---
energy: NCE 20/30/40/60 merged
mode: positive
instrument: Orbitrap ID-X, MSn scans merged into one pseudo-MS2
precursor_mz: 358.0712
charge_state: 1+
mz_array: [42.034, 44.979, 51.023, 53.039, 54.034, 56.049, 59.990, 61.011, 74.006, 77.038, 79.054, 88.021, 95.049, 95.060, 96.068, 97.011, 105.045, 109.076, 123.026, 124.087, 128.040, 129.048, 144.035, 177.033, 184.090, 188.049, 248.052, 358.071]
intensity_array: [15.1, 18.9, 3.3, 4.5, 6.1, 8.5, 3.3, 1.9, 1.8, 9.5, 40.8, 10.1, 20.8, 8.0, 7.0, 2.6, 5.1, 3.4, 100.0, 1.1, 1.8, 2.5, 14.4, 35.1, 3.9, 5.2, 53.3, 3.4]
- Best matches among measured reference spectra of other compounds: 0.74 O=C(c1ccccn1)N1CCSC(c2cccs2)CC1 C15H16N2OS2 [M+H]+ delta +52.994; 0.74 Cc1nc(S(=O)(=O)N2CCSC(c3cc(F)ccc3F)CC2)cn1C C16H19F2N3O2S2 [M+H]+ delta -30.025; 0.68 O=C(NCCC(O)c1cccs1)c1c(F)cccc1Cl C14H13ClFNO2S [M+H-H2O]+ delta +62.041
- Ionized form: [M+H]+
- From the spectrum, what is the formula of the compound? C14H19N3O2S3
- Which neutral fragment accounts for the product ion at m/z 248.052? C6H6S
- In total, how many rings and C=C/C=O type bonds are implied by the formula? 7
- Any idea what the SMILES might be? Cc1nc(S(=O)(=O)N2CCSC(c3cccs3)CC2)cn1C
